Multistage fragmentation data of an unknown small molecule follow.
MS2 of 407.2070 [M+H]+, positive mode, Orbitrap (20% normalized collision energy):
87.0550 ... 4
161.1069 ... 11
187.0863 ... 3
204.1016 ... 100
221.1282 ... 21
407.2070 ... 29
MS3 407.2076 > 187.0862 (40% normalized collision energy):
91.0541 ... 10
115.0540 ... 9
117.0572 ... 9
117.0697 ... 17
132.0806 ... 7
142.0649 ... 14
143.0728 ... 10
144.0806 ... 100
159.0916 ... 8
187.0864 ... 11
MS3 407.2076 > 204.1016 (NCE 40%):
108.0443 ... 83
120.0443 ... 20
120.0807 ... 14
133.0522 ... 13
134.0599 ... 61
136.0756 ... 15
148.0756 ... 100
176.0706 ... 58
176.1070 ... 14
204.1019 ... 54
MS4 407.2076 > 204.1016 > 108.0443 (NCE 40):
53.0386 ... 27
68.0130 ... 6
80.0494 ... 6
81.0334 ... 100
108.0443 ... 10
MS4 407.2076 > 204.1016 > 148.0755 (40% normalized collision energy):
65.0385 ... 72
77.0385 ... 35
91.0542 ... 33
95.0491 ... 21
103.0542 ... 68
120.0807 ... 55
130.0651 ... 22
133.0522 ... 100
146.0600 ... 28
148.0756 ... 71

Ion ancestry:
C23H27N4O3+ -(C12H16N2O2)-> C11H11N2O+
C23H27N4O3+ -(C11H13N3O)-> C12H14NO2+ -(C6H8O)-> C6H6NO+
C23H27N4O3+ -(C11H13N3O)-> C12H14NO2+ -(C3H4O)-> C9H10NO+
Top-ranked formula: C23H26N4O3
Structure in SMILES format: CCOc1ccc(N2CC(NC(=O)NCCn3ccc4ccccc43)CC2=O)cc1
